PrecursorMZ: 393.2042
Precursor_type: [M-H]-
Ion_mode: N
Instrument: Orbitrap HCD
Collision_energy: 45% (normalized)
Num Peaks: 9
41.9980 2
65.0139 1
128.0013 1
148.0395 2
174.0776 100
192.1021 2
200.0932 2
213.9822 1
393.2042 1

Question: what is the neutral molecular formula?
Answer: C21H26N6O2
Question: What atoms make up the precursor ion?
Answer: C21H25N6O2-
Question: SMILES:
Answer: CCCCOc1ccc(C(=O)NCCNc2cc(-n3ccnc3C)ncn2)cc1
